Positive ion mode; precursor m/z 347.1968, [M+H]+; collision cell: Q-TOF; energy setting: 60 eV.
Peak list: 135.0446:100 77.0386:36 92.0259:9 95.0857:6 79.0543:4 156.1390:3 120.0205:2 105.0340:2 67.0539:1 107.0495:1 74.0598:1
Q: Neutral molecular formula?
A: C19H26N2O4
Q: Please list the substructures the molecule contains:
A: amide; methoxy; benzene ring; morpholine
Q: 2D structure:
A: COc1ccccc1C(=O)NCC(=O)N1CCOC2(CCCCC2)C1
